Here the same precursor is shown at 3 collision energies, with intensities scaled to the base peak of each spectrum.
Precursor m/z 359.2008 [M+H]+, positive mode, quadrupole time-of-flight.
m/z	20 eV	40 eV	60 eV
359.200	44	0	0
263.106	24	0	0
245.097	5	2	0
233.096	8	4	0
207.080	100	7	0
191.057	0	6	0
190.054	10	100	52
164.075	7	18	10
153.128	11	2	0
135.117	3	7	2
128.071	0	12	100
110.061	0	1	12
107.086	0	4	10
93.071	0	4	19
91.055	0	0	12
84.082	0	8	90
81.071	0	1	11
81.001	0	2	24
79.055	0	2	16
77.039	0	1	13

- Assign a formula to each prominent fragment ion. 263.106 C10H19N2O4S+, 190.054 C7H12NO3S+, 164.075 C6H14NO2S+, 153.128 C10H17O+, 128.071 C6H10NO2+, 110.061 C6H8NO+, 93.071 C7H9+, 91.055 C7H7+
- What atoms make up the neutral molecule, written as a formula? C17H30N2O4S
- In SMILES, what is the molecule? CS(=O)(=O)C1CCCN(C(=O)NC2CCOC3(CCCCC3)C2)C1
- Name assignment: 3-methanesulfonyl-N-{1-oxaspiro[5.5]undecan-4-yl}piperidine-1-carboxamide
